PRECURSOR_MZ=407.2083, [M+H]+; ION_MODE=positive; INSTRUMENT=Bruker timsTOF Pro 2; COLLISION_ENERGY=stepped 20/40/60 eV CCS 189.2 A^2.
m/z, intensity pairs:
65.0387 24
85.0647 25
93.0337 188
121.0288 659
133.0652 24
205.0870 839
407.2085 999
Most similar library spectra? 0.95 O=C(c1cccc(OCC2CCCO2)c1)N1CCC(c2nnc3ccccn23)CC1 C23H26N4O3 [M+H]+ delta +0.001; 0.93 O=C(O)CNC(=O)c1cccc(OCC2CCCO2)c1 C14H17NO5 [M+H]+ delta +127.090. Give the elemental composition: C23H26N4O3. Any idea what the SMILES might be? O1CCCC1COc1cccc(C(=O)N2CCCC(c3nnc4ccccn34)C2)c1.
